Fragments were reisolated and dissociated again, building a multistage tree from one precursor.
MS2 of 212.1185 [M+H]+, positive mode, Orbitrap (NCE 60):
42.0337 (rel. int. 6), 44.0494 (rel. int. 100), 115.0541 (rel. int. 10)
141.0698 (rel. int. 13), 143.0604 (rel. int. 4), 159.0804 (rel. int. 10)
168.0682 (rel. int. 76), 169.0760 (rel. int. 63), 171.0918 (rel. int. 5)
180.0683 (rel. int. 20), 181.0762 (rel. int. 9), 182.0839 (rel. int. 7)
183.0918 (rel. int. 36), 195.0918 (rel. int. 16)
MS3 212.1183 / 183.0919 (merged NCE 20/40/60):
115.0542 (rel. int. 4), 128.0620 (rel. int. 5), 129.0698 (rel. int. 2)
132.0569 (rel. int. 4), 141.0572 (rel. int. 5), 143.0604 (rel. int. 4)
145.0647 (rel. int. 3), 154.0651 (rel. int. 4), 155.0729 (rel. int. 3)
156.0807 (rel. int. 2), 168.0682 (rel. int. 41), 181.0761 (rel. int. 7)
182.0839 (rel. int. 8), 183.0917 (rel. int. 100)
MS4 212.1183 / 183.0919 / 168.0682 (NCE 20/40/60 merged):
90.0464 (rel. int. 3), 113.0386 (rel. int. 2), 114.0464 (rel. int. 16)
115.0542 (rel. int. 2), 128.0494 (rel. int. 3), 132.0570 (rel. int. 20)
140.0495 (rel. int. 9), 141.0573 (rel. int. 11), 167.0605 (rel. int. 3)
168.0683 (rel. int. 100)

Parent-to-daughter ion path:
C13H14N3+, minus CH3N gives C12H11N2+, minus CH3 gives C11H8N2+
1. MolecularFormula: C13H13N3
2. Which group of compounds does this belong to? Benzazepines
3. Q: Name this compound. Varenicline
4. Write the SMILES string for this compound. c1cnc2cc3c(cc2n1)C1CNCC3C1
